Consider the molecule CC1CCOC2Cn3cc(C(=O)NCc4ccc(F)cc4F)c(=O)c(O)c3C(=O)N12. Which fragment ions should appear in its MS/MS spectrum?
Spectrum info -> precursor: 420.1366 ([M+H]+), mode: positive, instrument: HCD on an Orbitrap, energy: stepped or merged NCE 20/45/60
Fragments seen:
420.1375 29
295.0930 70
277.0824 9
267.0979 6
249.0873 7
233.0923 7
223.0352 3
200.0191 4
195.0403 2
177.0296 7
154.0132 4
127.0352 100
114.0911 9
44.0493 3
